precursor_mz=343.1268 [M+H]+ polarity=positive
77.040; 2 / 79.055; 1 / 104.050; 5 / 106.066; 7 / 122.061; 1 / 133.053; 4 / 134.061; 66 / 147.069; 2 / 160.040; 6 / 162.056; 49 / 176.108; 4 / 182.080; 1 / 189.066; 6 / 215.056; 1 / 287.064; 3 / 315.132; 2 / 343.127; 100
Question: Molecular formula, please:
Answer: C16H17F3N2O3
Question: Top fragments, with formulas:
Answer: 287.064 C12H10F3N2O3+; 133.053 C8H7NO+; 104.050 C7H6N+
Question: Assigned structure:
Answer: Cc1ccc2oc(C(=O)N3CC(C(F)(F)F)OC(C)(C)C3)cc2n1
Question: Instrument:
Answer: Bruker timsTOF Pro 2
Question: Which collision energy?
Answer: 40 eV
Question: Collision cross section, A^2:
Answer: 181.0
